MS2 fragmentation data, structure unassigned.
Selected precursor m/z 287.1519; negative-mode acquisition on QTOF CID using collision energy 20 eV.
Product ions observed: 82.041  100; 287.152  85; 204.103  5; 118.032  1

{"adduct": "[M-H]-", "formula": "C15H20N4O2", "groups": "amide; benzene ring", "smiles": "CC(C)Oc1ccc(C(C)NC(=O)c2cnnn2C)cc1"}
